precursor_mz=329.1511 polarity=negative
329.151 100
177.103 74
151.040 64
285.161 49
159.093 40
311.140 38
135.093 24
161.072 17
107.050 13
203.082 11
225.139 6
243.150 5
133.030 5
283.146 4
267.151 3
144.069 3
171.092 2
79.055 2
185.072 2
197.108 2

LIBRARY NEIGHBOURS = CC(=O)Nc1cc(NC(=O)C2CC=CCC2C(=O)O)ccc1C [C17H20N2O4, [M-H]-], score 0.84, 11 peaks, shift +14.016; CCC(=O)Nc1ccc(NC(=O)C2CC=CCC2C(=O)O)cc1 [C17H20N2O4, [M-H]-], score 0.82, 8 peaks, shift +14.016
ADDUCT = [M-H]-
NEUTRAL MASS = 330.1580
CANDIDATE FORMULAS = C18H22N2O4 (+1.3 ppm), C18H25ClF2O (+6.6 ppm), C9H21F3N8S (+6.6 ppm), C14H28ClFO5 (-7.7 ppm); 48 CHNOPSFCl formulas within 10 ppm
FORMULA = C18H22N2O4
SMILES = CC(=O)Nc1c(C)ccc(NC(=O)C2CC=CCC2C(=O)O)c1C
INSTRUMENT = Bruker timsTOF Pro 2
COLLISION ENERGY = 20/40/60 eV combined
CCS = 184.1
